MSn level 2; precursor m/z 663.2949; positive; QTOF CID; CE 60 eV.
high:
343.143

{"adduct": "[2M+Na]+", "formula": "C20H20N2O2"}
